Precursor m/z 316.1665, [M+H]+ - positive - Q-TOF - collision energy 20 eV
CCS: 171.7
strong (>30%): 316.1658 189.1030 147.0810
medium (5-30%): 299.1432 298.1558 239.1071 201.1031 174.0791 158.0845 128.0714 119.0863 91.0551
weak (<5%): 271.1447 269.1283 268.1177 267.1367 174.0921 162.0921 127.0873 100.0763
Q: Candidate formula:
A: C17H21N3O3
Q: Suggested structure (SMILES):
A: COc1ccccc1C1(c2noc(C3OCCC3CN)n2)CC1
